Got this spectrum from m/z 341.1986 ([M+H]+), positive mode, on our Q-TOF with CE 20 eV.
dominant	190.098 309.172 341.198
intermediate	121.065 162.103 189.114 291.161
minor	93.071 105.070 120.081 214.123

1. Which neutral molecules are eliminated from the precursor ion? CH4O (methanol) to 309.172
2. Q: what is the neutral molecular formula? C19H24N4O2
3. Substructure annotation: amide, methoxy, benzene ring, piperidine, pyrimidine
4. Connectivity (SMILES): COCc1ccccc1CNC(=O)C1CCCN(c2ncccn2)C1
